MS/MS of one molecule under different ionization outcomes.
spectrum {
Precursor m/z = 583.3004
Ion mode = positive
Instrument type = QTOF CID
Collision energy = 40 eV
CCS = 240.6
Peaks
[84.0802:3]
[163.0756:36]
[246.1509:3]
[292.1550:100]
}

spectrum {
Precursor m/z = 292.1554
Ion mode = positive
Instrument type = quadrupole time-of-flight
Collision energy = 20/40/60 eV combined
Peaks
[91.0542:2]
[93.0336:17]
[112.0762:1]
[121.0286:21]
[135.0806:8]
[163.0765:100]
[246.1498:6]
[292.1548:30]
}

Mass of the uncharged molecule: 291.1466 from 583.3004 as [2M+H]+; 291.1481 from 292.1554 as [M+H]+.
1. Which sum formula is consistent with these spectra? C16H21NO4
2. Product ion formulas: from the [2M+H]+ precursor, 292.1550 C16H22NO4+; 163.0756 C10H11O2+
3. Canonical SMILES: CCCOc1cccc(C(=O)N2CCC(C)(C(=O)O)C2)c1
4. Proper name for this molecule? 3-methyl-1-(3-propoxybenzoyl)pyrrolidine-3-carboxylic acid
